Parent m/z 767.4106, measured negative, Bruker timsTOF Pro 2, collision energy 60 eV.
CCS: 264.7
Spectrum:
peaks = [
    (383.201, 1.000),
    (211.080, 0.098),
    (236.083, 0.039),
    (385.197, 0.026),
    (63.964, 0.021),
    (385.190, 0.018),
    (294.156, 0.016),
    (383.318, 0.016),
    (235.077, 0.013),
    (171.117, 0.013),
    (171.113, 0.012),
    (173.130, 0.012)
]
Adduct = [2M-H]-
Neutral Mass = 384.2083
Precursor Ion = C38H63N4O8S2-
Fragments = 383.201 C19H31N2O4S-; 211.080 C11H15O2S-
Formula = C19H32N2O4S
Rdbe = 5
Groups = amide; alcohol; sulfonamide; benzene ring
Smiles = Cc1c(C)c(C)c(S(=O)(=O)NC(CC(C)C)C(=O)NCCO)c(C)c1C
